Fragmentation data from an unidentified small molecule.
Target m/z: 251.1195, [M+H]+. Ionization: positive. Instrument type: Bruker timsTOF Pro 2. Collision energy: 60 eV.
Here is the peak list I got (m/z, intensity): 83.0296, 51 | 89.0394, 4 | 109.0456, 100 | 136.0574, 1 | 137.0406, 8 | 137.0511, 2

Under [M+H]+, neutral M equals 251.1195 - 1.0073 = 250.1122 Da.
Mass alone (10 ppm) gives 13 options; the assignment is C13H15FN2O2, error +1.9 ppm, RDBE 7.
Fragment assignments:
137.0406 C8H6FO+, loss of C5H10N2O
109.0456 C7H6F+, loss of C6H10N2O2; fluorobenzyl
Which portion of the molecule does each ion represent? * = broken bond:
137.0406 *C(=O)c1ccc(F)c(C)c1
109.0456 *c1ccc(F)c(C)c1
Spectrum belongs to 4-fluoro-3-methyl-N-(6-oxopiperidin-3-yl)benzamide (C13H15FN2O2); structure given as Cc1cc(C(=O)NC2CCC(=O)NC2)ccc1F.
